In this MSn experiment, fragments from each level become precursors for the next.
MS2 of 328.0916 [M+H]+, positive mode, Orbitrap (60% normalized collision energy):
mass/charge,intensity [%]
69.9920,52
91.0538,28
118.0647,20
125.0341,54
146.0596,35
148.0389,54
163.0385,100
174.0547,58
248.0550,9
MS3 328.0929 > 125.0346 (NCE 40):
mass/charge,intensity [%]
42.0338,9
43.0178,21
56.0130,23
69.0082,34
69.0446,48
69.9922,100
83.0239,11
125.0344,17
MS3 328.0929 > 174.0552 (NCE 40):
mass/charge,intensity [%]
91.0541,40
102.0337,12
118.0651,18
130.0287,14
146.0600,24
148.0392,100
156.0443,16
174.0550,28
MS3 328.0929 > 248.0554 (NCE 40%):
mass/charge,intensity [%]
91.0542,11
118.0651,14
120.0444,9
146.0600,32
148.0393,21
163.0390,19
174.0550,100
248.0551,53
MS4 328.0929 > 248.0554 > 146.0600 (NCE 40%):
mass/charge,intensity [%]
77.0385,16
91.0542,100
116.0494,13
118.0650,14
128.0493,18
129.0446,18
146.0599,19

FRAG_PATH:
C16H14N3O5+ -(C11H9NO3)-> C5H5N2O2+
C16H14N3O5+ -(C6H6N2O3)-> C10H8NO2+
What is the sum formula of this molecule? C16H13N3O5. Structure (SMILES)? Cc1cc(NC(=O)c2cc(-c3ccc4c(c3)OCCO4)on2)no1.
